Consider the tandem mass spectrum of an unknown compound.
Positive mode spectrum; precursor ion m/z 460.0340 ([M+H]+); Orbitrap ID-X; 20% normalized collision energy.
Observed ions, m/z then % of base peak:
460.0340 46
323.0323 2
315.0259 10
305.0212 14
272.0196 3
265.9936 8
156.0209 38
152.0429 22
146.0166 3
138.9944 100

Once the [M+H]+ adduct is accounted for, M = 460.0340 - 1.0073 = 459.0267 Da.
Formula: C18H11Cl2F4N5O, -2.1 ppm, RDBE 13 (one of 189 candidates at 5 ppm).
Breaking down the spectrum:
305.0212 C11H6ClF4N4+, loss of C7H6ClNO
156.0209 C7H7ClNO+, loss of C11H5ClF4N4
138.9944 C7H4ClO+, loss of C11H8ClF4N5
Substructure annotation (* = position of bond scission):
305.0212 *C(=Nc1cc(C(F)(F)F)[nH]n1)Nc1cc(F)cc(Cl)c1
156.0209 *NC(=O)c1cccc(Cl)c1
138.9944 *C(=O)c1cccc(Cl)c1
What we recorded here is Parimifasor, with formula C18H11Cl2F4N5O and SMILES O=C(NC(=Nc1cc(C(F)(F)F)[nH]n1)Nc1cc(F)cc(Cl)c1)c1cccc(Cl)c1.
